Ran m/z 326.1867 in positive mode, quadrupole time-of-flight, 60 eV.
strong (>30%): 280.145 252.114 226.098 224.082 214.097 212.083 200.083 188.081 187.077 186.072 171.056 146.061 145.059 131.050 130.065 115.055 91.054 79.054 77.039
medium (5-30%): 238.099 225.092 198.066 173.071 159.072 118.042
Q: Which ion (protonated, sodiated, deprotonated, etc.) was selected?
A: [M+H]+
Q: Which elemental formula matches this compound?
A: C19H23N3O2
Q: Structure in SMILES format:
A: COc1ccccc1-c1ccc(N2CC3CCC2C(CO)C3)nn1
